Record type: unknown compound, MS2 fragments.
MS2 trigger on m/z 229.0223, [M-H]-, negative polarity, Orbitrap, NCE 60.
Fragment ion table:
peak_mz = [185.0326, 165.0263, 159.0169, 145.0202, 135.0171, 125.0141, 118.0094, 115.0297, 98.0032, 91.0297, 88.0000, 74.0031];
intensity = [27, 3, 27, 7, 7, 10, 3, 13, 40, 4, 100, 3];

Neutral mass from [M-H]-: 229.0223 + 1.0073 = 230.0296 Da.
9 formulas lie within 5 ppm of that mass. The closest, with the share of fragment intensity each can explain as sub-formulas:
C12H4F2N2O +1.8 ppm, 75%
C5H12FN2O3PS +2.4 ppm, 21%
C9H5F3N2O2 -3.2 ppm, 96%
C5H11ClN2O6 -4.3 ppm, 25%
A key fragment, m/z 185.0326, matches C8H4F3N2- derived from C9H5F3N2O2 and has no counterpart in C12H4F2N2O.
Fragment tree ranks C9H5F3N2O2 first (-3.2 ppm, RDBE 7).
Assigned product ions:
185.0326 C8H4F3N2-, loss of carbon dioxide (CO2)
165.0263 C8H3F2N2-, loss of CHFO2
145.0202 C8H2FN2-, loss of CH2F2O2
125.0141 C8HN2-, loss of CH3F3O2
115.0297 C7H3N2-, loss of C2HF3O2
98.0032 C7N-, loss of C2H4F3NO2
These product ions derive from O=C(O)c1ccn2cc(C(F)(F)F)nc2c1, molecular formula C9H5F3N2O2.
